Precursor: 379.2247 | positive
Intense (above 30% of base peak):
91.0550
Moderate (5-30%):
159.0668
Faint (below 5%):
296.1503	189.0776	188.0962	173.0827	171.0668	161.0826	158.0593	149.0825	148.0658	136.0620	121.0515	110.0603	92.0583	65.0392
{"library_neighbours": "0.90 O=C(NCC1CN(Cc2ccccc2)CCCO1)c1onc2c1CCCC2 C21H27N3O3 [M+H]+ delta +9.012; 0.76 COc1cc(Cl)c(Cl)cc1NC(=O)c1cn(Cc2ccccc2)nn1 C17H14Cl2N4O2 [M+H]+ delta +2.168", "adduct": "[M+H]+", "neutral_mass": "378.2168", "formula": "C21H26N6O", "smiles": "CC(C)(C)n1ncc2c(NCC3CC(=O)N(Cc4ccccc4)C3)ncnc21", "instrument": "Bruker timsTOF Pro 2", "collision_energy": "60 eV", "ccs": "191.3"}
